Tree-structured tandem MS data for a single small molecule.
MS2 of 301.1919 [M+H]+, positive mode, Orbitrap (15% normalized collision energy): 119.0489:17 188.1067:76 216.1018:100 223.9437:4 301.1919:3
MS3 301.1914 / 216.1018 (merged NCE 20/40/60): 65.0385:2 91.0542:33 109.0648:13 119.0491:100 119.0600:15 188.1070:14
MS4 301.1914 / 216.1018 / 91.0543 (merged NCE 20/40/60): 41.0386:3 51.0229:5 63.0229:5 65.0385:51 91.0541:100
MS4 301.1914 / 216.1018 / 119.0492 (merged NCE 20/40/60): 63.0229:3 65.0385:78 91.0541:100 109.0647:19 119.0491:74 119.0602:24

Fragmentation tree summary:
C18H25N2O2+, minus C5H11N gives C13H14NO2+, minus C6H7NO2 gives C7H7+
C18H25N2O2+, minus C5H11N gives C13H14NO2+, minus C5H7NO gives C8H7O+
Formula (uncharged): C18H24N2O2. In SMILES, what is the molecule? Cc1ccc(C(=O)N2CCCC2C(=O)NC2CCCC2)cc1.
